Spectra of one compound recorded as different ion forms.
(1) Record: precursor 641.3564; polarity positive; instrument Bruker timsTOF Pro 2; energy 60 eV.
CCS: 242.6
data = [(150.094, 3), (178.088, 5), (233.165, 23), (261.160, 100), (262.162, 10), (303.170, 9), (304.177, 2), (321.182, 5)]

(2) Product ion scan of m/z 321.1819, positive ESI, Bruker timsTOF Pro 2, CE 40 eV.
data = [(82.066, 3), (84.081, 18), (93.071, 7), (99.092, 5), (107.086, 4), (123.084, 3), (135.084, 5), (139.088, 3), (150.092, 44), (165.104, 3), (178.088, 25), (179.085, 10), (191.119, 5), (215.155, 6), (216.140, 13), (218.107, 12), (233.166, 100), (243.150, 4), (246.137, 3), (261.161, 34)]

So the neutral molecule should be 320.1746 from 641.3564 as [2M+H]+; 320.1746 from 321.1819 as [M+H]+.
1. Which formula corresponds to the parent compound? C17H24N2O4
2. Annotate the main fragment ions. from the [2M+H]+ precursor, 321.182 C17H25N2O4+, 303.170 C17H23N2O3+, 261.160 C15H21N2O2+, 233.165 C14H21N2O+, 178.088 C10H12NO2+
3. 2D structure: CC1(C)CCc2onc(C(=O)N3CCCCC3CC(=O)O)c2C1
